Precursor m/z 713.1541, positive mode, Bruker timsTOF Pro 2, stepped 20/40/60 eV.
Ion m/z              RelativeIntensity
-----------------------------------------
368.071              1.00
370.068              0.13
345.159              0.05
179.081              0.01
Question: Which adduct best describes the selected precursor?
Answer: [2M+Na]+
Question: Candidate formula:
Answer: C13H19N3O4S2
Question: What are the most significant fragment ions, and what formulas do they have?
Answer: 368.071 C13H19N3NaO4S2+
Question: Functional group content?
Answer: amide, methoxy, sulfonamide, thioether, pyridine
Question: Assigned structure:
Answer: COc1ncccc1C(=O)NCCS(=O)(=O)N1CCSCC1
